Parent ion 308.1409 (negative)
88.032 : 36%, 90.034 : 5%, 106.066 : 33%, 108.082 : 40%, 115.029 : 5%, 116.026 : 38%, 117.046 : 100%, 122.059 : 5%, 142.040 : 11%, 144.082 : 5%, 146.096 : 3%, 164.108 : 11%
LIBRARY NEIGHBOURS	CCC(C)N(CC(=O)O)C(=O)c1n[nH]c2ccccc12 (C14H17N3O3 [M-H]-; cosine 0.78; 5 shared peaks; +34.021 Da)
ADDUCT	[M-H]-
FORMULA	C18H19N3O2
FRAGMENTS	164.108 C10H14NO-; 144.082 C10H10N-; 142.040 C8H4N3-; 117.046 C7H5N2-; 115.029 C7H3N2-; 108.082 C7H10N-; 106.066 C7H8N-; 88.032 C7H4-
SMILES	[nH]1nc(C(=O)N2CCCC2c2ccc(CC)o2)c2ccccc12
NAME	3-[2-(5-ethylfuran-2-yl)pyrrolidine-1-carbonyl]-1H-indazole
INSTRUMENT	Bruker timsTOF Pro 2
COLLISION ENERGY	60 eV
CCS	180.5
